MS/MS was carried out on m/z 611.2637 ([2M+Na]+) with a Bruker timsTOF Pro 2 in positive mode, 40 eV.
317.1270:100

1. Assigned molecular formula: C18H18N2O2
2. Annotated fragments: 317.1270 C18H18N2NaO2+
